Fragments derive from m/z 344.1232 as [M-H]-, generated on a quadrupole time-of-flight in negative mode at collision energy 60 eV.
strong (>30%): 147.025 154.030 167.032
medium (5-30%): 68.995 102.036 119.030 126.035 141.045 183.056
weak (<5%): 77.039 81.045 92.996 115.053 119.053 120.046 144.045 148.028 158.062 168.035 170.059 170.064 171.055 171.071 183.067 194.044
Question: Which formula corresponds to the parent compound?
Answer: C15H18F3N3O3
Question: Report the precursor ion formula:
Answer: C15H17F3N3O3-
Question: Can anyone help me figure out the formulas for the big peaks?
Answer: 144.045 C9H6NO-, 68.995 CF3-
Question: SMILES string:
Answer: O=C(O)c1ccc(C(=O)NCC(N2CCNCC2)C(F)(F)F)cc1
